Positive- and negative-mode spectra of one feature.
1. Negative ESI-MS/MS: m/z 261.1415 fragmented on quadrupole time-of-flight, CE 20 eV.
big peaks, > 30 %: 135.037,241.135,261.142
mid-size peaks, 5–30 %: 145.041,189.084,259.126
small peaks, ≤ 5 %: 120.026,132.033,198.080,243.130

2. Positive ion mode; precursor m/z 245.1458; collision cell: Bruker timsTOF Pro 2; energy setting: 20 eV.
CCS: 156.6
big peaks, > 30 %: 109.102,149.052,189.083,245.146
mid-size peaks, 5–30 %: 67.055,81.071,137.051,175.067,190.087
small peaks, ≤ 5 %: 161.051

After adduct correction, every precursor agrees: 262.1488 from 261.1415 as [M-H]-, 262.1491 from 245.1458 as [M+H-H2O]+.
FORMULA: C15H19FN2O
FRAGMENTS: from the [M+H-H2O]+ precursor, 189.083 C11H10FN2+, 149.052 C8H6FN2+, 137.051 C7H6FN2+, 109.102 C8H13+, 67.055 C5H7+
SMILES: CC(C)C(O)C1(CNc2ccc(C#N)cc2F)CC1
